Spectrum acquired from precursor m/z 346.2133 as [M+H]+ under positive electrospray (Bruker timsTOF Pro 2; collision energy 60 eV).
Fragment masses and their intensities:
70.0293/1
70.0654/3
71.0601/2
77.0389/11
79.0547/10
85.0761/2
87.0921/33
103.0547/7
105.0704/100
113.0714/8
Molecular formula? C19H27N3O3. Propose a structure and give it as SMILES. Cc1ccccc1CC(=O)N1CCN(C(=O)NCC2CCCO2)CC1. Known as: 4-[2-(2-methylphenyl)acetyl]-N-[(oxolan-2-yl)methyl]piperazine-1-carboxamide.
